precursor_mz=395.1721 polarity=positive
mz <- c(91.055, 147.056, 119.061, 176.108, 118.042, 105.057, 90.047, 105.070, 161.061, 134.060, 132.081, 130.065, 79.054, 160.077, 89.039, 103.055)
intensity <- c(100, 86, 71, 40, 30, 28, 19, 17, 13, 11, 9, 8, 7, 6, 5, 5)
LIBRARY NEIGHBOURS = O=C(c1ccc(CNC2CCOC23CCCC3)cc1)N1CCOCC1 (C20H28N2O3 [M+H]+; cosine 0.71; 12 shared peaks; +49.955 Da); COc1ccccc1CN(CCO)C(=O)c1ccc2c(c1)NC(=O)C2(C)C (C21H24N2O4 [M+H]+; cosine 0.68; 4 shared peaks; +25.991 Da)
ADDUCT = [M+H]+
NEUTRAL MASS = 394.1641
FORMULA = C21H22N4O4
PRECURSOR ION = C21H23N4O4+
FRAGMENTS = 176.108 C11H14NO+, 161.061 C10H9O2+, 147.056 C8H7N2O+, 134.060 C8H8NO+, 119.061 C7H7N2+, 105.057 C7H7N+, 91.055 C7H7+, 90.047 C7H6+
DIAGNOSTIC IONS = 91.055 = benzyl/tropylium
SMILES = C1COCCN1C(=O)c1ccc(CNC(=O)Cn2c(=O)[nH]c3ccccc32)cc1
INSTRUMENT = Bruker timsTOF Pro 2
COLLISION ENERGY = 60 eV
CCS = 190.8
